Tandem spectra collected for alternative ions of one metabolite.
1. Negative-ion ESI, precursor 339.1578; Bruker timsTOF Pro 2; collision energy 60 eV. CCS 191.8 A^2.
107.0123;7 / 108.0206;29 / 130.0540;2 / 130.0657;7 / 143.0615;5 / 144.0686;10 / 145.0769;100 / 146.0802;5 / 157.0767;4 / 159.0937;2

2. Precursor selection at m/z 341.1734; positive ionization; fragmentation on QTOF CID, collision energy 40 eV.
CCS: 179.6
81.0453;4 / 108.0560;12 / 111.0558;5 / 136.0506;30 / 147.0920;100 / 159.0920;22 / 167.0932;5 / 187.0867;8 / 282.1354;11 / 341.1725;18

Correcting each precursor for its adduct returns 340.1651 from 339.1578 as [M-H]-; 340.1661 from 341.1734 as [M+H]+.
Formula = C17H20N6O2
Fragments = from the [M-H]- precursor, 145.0769 C9H9N2-; 144.0686 C9H8N2-; 143.0615 C9H7N2-; 130.0657 C9H8N-; 108.0206 C4H2N3O-
Smiles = CNC(=O)Cn1cc(NC(=O)Cn2cnc3cc(C)c(C)cc32)cn1
Name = 2-{4-[2-(5,6-dimethyl-1H-1,3-benzodiazol-1-yl)acetamido]-1H-pyrazol-1-yl}-N-methylacetamide
